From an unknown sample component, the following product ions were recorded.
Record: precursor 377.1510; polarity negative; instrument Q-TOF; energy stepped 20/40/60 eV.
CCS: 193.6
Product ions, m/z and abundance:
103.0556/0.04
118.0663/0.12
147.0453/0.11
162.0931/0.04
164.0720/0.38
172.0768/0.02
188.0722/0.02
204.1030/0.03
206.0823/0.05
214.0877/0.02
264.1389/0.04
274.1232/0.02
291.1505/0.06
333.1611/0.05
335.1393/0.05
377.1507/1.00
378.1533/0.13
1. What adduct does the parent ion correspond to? [M-H]-
2. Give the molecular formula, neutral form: C22H22N2O4
3. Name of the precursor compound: 2-[2-(2-acetyl-1,2-dihydroisoquinolin-1-yl)acetamido]-3-phenylpropanoic acid
4. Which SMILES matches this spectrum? CC(=O)N1C=Cc2ccccc2C1CC(=O)NC(Cc1ccccc1)C(=O)O
